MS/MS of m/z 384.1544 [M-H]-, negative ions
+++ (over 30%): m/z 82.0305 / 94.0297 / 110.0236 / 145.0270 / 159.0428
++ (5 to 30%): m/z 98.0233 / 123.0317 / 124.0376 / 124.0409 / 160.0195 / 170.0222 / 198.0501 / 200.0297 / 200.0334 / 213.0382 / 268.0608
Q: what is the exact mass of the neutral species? 385.1613. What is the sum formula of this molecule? C18H22F3N3O3. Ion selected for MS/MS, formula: C18H21F3N3O3-. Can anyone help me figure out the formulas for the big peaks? 159.0428 C8H6F3-; 145.0270 C7H4F3-; 123.0317 C6H5NO2-; 110.0236 C5H4NO2-; 94.0297 C5H4NO-. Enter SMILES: C1C(=O)N(Cc2cccc(C(F)(F)F)c2)CC1C(=O)NC(C)C(=O)N(C)C. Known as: N,N-dimethyl-2-[(5-oxo-1-{[3-(trifluoromethyl)phenyl]methyl}pyrrolidin-3-yl)formamido]propanamide. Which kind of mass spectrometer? Bruker timsTOF Pro 2. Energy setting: 60 eV. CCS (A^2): 187.4.
